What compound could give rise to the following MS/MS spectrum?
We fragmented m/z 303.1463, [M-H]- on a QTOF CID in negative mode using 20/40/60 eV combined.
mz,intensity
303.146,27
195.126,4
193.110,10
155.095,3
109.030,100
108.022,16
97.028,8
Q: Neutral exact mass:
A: 304.1535
Q: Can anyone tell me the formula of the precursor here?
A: C15H19N4O3-
Q: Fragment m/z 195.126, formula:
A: C9H15N4O-
Q: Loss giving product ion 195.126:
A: C6H4O2
Q: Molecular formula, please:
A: C15H20N4O3
Q: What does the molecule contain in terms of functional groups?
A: tertiary amine; benzene ring
Q: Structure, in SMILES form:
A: CCCN(Cc1nc(=O)[nH][nH]1)CC1COc2ccccc2O1
